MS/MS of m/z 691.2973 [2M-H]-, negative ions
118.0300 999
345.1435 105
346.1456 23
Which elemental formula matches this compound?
C18H22N2O5
Can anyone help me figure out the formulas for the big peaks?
118.0300 C7H4NO-
Any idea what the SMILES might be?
N#Cc1ccccc1OC(C)C(=O)N(CCC(=O)O)CC1CCCO1
Assigned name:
3-[2-(2-cyanophenoxy)-N-[(oxolan-2-yl)methyl]propanamido]propanoic acid
MS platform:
Bruker timsTOF Pro 2
CE:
40 eV
Collision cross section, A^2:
259.5
